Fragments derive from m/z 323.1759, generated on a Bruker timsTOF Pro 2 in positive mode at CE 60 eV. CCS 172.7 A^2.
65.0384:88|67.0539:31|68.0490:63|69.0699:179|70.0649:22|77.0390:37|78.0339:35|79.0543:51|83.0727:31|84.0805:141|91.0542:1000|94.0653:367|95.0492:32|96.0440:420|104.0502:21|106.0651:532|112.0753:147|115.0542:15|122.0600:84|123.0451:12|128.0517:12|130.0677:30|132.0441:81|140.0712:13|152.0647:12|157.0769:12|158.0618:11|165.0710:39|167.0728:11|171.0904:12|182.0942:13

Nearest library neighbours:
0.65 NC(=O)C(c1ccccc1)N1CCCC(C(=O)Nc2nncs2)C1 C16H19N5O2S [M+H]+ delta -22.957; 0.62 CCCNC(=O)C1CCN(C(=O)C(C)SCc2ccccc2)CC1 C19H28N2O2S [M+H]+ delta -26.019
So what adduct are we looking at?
[M+H]+
Molecular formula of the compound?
C20H22N2O2
Label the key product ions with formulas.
106.0651 C7H8N+, 96.0440 C5H6NO+, 94.0653 C6H8N+, 91.0542 C7H7+, 69.0699 C5H9+
Functional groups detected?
amide, lactam, benzene ring
Structure, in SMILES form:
C(c1ccccc1)c1ccccc1NC(=O)C1CC(=O)NC(C)C1
